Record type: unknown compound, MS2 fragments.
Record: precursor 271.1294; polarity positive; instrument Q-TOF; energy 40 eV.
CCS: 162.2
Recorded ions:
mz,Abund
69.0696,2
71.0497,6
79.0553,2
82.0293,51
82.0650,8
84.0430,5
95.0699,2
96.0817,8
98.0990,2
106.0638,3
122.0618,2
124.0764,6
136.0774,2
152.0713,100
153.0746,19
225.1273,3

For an [M+H]+ ion, the uncharged species has mass 271.1294 - 1.0073 = 270.1221 Da.
Mass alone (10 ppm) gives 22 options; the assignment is C12H18N2O5, error +2.0 ppm, RDBE 5.
Peak-by-peak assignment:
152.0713 C8H10NO2+, loss of C4H9NO3
124.0764 C7H10NO+, loss of C5H9NO4
96.0817 C6H10N+, loss of C6H9NO5
84.0430 C4H6NO+, loss of C8H13NO4
82.0650 C5H8N+, loss of C7H11NO5
82.0293 C4H4NO+, loss of C8H15NO4
71.0497 C4H7O+, loss of C8H12N2O4
Fragmentation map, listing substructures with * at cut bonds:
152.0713 *C(=O)c1c(C)noc1C(C)C
124.0764 *c1c(C)noc1C(C)C
84.0430 *c1onc(C)c1*
82.0293 *c1onc(C)c1*
Identified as Cc1noc(C(C)C)c1C(=O)NCC(C)(O)C(=O)O (molecular formula C12H18N2O5).
